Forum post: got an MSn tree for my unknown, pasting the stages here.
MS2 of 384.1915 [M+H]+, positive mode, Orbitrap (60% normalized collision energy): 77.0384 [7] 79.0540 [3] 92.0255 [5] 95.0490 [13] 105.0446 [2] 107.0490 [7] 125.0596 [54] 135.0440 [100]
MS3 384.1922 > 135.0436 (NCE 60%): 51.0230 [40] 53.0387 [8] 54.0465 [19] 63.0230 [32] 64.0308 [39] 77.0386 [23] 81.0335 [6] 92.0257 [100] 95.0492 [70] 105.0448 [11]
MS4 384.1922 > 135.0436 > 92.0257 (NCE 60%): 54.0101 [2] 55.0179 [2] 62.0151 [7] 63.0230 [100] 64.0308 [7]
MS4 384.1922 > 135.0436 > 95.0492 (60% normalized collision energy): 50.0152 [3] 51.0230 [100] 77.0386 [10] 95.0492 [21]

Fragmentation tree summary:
C21H26N3O4+ -(C13H19N3O2)-> C8H7O2+ -(C2H3O)-> C6H4O+
C21H26N3O4+ -(C13H19N3O2)-> C8H7O2+ -(C2O)-> C6H7O+
Question: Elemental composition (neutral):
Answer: C21H25N3O4
Question: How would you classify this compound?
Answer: Benzene and substituted derivatives / Anilides
Question: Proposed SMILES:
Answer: COC(=O)c1ccc(N2CCN(C)CC2)c(NC(=O)c2cccc(OC)c2)c1
